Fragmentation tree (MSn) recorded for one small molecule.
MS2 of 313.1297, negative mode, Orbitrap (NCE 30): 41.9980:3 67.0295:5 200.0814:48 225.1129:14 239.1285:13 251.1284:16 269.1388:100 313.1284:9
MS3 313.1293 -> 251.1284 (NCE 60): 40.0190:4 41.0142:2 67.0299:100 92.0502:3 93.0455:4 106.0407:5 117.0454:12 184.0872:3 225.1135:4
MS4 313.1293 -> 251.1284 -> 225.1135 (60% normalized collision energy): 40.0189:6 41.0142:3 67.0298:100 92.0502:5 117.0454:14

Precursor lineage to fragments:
C16H17N4O3- -(CH2O3)-> C15H15N4- -(C2H2)-> C13H13N4-
{"adduct": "[M-H]-", "formula": "C16H18N4O3", "smiles": "Cc1cc(Nc2ccccc2C(=O)O)nc(N2CCOCC2)n1"}
